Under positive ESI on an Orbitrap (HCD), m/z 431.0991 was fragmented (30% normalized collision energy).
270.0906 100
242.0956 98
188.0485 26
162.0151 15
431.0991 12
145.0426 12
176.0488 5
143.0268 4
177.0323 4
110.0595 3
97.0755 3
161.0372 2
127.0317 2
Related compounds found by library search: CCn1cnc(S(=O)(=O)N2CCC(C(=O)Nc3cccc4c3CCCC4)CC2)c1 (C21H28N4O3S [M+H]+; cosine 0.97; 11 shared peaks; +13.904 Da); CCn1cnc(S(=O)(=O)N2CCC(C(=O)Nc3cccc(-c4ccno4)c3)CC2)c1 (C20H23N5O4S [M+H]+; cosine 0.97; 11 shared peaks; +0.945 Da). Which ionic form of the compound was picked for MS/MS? [M+H]+. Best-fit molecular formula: C15H22N6O3S3. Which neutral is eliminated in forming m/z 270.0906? C4H7N3S2. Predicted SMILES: CCSc1nnc(NC(=O)C2CCN(S(=O)(=O)c3cn(CC)cn3)CC2)s1. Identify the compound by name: 1-[(1-ETHYL-1H-IMIDAZOL-4-YL)SULFONYL]-N-[5-(ETHYLSULFANYL)-1,3,4-THIADIAZOL-2-YL]PIPERIDINE-4-CARBOXAMIDE.
